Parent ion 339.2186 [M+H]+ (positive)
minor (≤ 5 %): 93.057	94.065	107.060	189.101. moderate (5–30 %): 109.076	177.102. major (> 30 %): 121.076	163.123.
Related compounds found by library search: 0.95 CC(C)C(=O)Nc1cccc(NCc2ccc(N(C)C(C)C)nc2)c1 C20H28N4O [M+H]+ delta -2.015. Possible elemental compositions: C12H28ClFN8 (+1.1 ppm), C20H26N4O (+2.0 ppm), C12H30N6O3S (+3.9 ppm), C20H31FOS (+9.9 ppm); 25 CHNOPSFCl formulas within 10 ppm. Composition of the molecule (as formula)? C20H26N4O. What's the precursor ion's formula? C20H27N4O+. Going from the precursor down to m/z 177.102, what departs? C10H14N2. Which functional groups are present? amide; aniline nitrogen; benzene ring; pyridine. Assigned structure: CC(C)N(C)c1ccc(CNc2cccc(NC(=O)C3CC3)c2)cn1. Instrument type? Bruker timsTOF Pro 2. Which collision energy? 40 eV. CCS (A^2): 181.8.
